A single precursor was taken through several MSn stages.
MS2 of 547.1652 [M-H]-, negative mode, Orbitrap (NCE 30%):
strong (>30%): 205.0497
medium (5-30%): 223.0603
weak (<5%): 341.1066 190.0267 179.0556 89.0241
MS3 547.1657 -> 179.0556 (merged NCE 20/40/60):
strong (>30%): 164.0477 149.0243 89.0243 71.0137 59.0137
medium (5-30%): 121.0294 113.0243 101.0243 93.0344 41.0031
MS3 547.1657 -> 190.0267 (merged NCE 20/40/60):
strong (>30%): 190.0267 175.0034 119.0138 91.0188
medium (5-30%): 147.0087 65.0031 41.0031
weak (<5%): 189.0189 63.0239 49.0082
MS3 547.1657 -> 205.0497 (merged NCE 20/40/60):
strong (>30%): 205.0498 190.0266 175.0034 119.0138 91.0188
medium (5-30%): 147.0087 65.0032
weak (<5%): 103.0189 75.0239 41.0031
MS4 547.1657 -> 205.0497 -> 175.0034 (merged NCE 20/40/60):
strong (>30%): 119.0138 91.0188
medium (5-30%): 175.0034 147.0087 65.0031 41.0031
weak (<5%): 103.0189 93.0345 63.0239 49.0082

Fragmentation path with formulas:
C23H31O15- -(C17H20O9)-> C6H11O6-
C23H31O15- -(C13H25O11)-> C10H6O4-
C23H31O15- -(C12H22O11)-> C11H9O4- -(C2H6)-> C9H3O4-
{"formula": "C23H32O15", "class": "Hydroxycinnamic acids and derivatives", "name": "Sibiricose A6", "smiles": "COc1cc(C=CC(=O)OC2C(O)C(CO)OC2(CO)OC2OC(CO)C(O)C(O)C2O)cc(OC)c1O", "reported_from": "Polygala tenuifolia, Polygala sibirica, Asemeia floribunda, Polygala arillata"}
